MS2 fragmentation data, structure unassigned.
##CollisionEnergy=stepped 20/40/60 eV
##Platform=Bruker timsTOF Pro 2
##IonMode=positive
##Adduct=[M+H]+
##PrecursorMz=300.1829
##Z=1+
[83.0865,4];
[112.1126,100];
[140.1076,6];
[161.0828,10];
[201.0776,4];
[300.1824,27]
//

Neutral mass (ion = [M+H]+): 300.1829 - 1.0073 = 299.1756 Da.
Formula: C16H21N5O, +3.4 ppm, RDBE 9 (one of 15 candidates at 10 ppm).
Formulas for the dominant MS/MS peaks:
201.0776 C10H9N4O+, loss of C6H13N
161.0828 C8H9N4+, loss of C8H13NO
140.1076 C8H14NO+, loss of C8H8N4
112.1126 C7H14N+, loss of C9H8N4O
83.0865 C6H11+, loss of C10H11N5O
The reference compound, CC1CCC(C)N1CC(=O)Nc1c[nH]nc1-c1ccccn1, has the formula C16H21N5O.
